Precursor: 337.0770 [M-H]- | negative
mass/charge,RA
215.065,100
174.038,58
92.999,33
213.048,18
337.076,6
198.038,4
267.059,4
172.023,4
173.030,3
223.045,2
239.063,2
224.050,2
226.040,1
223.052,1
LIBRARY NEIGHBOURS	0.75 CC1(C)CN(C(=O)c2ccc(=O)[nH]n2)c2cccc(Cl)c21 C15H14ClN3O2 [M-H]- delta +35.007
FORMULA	C17H14N4O2S
RDBE	13
GROUPS	amide, benzene ring, thiazole
SMILES	Cc1nc(-c2ccc3c(c2)CCN3C(=O)c2ccc(=O)[nH]n2)cs1
INSTRUMENT	Bruker timsTOF Pro 2
COLLISION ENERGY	40 eV
CCS	190.0
